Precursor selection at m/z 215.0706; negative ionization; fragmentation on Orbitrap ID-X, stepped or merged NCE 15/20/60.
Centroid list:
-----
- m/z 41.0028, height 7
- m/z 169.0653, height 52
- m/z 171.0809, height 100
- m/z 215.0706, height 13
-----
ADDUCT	[M-H]-
CANDIDATE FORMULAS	C8H13ClN4O (+0.4 ppm), C8H12F4O2 (+2.5 ppm), C11H14F2S (-2.6 ppm), C13H12O3 (-3.6 ppm), C5H14ClFN4O2 (-4.9 ppm); 7 CHNOPSFCl formulas within 5 ppm
FORMULA	C13H12O3
FRAGMENTS	171.0809 C12H11O-, 169.0653 C12H9O-, 41.0028 C2HO-
SMILES	CC(O)(C(=O)O)c1cccc2ccccc12
